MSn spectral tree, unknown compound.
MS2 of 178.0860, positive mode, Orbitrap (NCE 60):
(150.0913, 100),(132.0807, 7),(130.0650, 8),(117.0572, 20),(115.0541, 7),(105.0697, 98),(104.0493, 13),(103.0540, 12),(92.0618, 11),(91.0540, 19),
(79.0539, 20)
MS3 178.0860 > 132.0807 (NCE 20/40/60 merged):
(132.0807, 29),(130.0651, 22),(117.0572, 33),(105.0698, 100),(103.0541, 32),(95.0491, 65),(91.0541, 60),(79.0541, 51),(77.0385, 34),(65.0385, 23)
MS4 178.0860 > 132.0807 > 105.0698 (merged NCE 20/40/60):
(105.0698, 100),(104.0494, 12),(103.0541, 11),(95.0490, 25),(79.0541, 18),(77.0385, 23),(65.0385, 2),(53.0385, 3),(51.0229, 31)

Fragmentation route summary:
C10H12NO2+ -(CH2O2)-> C9H10N+ -(CHN)-> C8H9+
{"adduct": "[M+H]+", "formula": "C10H11NO2", "smiles": "O=C(O)c1cc2c(cn1)CCCC2", "name": "5,6,7,8-tetrahydroisoquinoline-3-carboxylic acid"}
